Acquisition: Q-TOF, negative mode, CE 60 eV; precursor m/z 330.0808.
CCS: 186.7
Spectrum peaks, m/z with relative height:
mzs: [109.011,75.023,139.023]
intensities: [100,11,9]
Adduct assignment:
[M-H]-
Identify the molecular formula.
C17H17NO4S
Can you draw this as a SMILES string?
O=C(O)c1cccc(CCNC(=O)c2cc3c(s2)CCOC3)c1
Which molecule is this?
3-[2-({4H,6H,7H-thieno[3,2-c]pyran-2-yl}formamido)ethyl]benzoic acid
